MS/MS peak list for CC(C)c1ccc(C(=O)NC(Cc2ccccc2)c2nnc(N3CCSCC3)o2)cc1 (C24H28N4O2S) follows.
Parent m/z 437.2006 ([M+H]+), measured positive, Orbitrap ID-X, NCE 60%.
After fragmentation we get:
m/z 46.065 (14) m/z 87.026 (3)(C4H7S+) m/z 91.054 (13)(C7H7+) m/z 104.052 (2)(C4H10NS+) m/z 130.032 (16) m/z 147.080 (100)(C10H11O+) m/z 170.038 (5)(C6H8N3OS+)
